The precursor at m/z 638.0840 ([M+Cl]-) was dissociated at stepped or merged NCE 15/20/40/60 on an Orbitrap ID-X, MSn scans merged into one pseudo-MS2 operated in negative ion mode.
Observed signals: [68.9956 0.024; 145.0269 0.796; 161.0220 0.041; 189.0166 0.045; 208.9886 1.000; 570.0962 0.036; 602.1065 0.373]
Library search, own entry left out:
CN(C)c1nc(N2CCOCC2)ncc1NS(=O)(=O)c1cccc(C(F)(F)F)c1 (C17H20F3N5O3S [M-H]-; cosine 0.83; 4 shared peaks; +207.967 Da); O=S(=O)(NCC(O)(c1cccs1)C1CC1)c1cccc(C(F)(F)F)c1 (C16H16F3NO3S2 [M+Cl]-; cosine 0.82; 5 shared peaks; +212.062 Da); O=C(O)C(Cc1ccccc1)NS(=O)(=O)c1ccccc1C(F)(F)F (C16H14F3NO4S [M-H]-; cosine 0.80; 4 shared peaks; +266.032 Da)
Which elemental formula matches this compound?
C27H23F6NO6S
Main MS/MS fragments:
602.1065 C27H22F6NO6S-; 208.9886 C7H4F3O2S-; 161.0220 C7H4F3O-; 145.0269 C7H4F3-
Substructure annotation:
carboxylic acid; aniline nitrogen; sulfonamide; benzene ring; trifluoromethyl; aryl fluoride
What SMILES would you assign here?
c1ccc(S(=O)(=O)N2CC(CC(C)(C)C(=O)O)Oc3ccc(-c4cc(F)cc(OC(F)F)c4)cc32)cc1C(F)(F)F
Which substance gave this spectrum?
Cintirorgon
